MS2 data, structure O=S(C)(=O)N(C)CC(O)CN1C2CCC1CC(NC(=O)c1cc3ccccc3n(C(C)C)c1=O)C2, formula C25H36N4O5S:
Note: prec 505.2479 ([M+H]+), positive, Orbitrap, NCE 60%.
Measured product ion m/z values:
44.0494 8 C2H6N+
56.0493 10 C3H6N+
67.0540 5 C5H7+
70.0649 7 C4H8N+
91.0540 18 C7H7+
93.0697 29 C7H9+
95.0488 12 C6H7O+
99.0915 8
122.0268 100 C3H8NO2S+
124.1118 12 C8H14N+
126.1278 7 C8H16N+
166.0532 6 C5H12NO3S+
171.0552 21 C10H7N2O+
172.0394 30 C10H6NO2+
174.0553 10 C10H8NO2+
189.0657 5 C10H9N2O2+
190.0499 68
214.0864 7 C13H12NO2+
232.0970 57
275.1424 13 C12H23N2O3S+
